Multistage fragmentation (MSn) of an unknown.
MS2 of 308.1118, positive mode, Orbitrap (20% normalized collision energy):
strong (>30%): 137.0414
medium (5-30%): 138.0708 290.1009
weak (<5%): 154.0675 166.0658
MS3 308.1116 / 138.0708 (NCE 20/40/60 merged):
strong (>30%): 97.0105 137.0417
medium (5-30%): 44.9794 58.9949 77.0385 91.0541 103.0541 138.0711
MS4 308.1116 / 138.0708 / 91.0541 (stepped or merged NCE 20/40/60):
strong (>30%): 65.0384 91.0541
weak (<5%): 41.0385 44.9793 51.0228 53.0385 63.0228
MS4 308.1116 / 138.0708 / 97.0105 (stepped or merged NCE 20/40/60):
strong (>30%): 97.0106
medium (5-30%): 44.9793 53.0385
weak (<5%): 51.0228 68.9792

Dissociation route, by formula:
C16H19FNO2S+, minus C8H10O2S gives C8H9FN+, minus CH2FN gives C7H7+
1. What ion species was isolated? [M+H]+
2. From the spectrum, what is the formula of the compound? C16H18FNO2S
3. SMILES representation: CC(O)(CNC(=O)Cc1ccc(F)cc1)Cc1ccsc1
